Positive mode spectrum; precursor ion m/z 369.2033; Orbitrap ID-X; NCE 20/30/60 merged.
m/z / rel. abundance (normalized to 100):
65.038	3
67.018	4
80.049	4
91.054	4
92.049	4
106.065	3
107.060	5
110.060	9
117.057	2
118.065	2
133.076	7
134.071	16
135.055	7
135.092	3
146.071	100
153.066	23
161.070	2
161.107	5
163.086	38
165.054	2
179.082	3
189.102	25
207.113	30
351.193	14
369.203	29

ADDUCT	[M+H]+
FORMULA	C19H24N6O2
GROUPS	amide; pyridine; pyrazole
SMILES	N(Cc1nnc2ccc(C)cn12)C(=O)c1c2c(nn1CC)C(C)OC(C)C2
